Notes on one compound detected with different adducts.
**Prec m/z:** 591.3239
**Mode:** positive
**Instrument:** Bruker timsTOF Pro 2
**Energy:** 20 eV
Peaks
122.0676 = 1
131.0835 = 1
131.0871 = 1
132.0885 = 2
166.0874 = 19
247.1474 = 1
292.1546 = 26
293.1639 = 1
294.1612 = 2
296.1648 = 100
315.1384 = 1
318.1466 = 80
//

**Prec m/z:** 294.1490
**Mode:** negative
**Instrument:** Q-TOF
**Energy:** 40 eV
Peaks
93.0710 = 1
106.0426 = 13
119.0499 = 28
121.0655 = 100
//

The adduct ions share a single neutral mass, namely 295.1583 from 591.3239 as [2M+H]+; 295.1563 from 294.1490 as [M-H]-.
Question: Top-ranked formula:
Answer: C19H21NO2
Question: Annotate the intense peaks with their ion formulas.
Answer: from the [2M+H]+ precursor, 296.1648 C19H22NO2+, 166.0874 C9H12NO2+
Question: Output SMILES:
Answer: CC(C(=O)NC1CCCc2ccccc21)c1cccc(O)c1
